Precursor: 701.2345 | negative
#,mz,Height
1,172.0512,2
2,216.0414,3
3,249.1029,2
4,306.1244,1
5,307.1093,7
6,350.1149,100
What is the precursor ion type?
[2M-H]-
Neutral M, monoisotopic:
351.1219
Provide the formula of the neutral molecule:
C19H17N3O4
Functional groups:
amide, benzene ring
Putative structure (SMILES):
O=C(COc1ccc2c(c1)CCC2)Nc1cccc(-c2noc(=O)[nH]2)c1
Instrument:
Bruker timsTOF Pro 2
CE:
stepped 20/40/60 eV
Collision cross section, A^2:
256.3
